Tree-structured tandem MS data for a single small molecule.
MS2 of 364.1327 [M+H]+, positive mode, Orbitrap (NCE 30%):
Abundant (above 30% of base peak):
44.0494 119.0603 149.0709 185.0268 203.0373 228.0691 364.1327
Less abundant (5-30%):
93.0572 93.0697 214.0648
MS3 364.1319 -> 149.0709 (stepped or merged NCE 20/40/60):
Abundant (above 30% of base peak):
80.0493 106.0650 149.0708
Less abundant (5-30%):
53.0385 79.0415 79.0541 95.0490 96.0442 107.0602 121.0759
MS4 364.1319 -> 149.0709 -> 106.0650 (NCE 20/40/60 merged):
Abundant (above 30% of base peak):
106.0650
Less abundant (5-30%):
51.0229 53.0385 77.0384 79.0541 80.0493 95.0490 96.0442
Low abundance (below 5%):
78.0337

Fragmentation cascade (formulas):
C17H22N3O4S+ -(C9H13NO3S)-> C8H9N2O+ -(CHNO)-> C7H8N+
Top-ranked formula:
C17H21N3O4S
SMILES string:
c1(C)ccc(OC)c(S(=O)(=O)N(C)CC(=O)NCc2ccncc2)c1
